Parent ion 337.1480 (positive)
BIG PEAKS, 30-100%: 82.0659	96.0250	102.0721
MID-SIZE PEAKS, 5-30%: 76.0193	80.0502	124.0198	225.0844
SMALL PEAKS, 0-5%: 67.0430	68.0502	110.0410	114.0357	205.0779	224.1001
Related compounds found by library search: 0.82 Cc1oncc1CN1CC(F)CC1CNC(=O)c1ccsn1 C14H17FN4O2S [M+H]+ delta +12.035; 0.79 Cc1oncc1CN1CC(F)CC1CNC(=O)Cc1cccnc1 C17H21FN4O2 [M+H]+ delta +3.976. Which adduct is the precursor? [M+H]+. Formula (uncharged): C16H18F2N4O2. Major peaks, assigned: 225.0844 C11H11F2N2O+; 124.0198 C6H3FNO+; 102.0721 C5H9FN+; 82.0659 C5H8N+; 68.0502 C4H6N+. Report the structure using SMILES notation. Cc1oncc1CN1CC(F)CC1CNC(=O)c1ccc(F)cn1. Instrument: Bruker timsTOF Pro 2. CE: 60 eV. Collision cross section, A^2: 175.0.
